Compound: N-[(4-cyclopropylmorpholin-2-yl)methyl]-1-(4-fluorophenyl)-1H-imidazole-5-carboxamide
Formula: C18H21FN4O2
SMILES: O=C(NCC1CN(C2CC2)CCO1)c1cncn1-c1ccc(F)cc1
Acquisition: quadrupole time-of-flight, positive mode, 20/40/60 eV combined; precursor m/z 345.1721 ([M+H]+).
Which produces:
tall [>30%]: 134.0404	189.0461 [C10H6FN2O+]	345.1726 [C18H22FN4O2+] | medium [5-30%]: 107.0293	140.1074 [C8H14NO+]	161.0510 [C9H6FN2+]	163.0666 [C9H8FN2+] | short [<5%]: 183.1131 [C9H15N2O2+]
Ion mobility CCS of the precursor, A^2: 185.5
